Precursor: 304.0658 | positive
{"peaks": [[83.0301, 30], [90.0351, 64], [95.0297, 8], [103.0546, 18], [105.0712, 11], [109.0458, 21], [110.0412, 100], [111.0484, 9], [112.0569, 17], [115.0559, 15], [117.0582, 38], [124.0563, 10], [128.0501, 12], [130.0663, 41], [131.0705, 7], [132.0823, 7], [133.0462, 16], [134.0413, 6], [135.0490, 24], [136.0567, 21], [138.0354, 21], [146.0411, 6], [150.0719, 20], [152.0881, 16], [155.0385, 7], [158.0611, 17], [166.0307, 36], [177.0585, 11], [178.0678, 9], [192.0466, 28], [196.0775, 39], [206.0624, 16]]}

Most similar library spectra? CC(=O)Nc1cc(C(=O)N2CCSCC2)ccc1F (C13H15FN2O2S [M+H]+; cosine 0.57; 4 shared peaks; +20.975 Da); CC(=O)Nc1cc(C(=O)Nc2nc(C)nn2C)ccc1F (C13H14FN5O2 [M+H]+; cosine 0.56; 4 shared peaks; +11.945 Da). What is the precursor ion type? [M+H]+. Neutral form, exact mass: 303.0577. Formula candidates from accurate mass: C12H14FNO5S (+2.8 ppm), C12H9N5O5 (-6.1 ppm), C11H17Cl2F2NO2 (-6.3 ppm), C9H10FN5O6 (-9.9 ppm); 51 CHNOPSFCl formulas within 10 ppm. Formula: C12H14FNO5S. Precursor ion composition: C12H15FNO5S+. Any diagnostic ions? 109.0458 = fluorobenzyl. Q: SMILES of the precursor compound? CC(C)(C(=O)Nc1cc(C(=O)O)ccc1F)S(C)(=O)=O. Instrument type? Bruker timsTOF Pro 2. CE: 60 eV. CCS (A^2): 167.9.
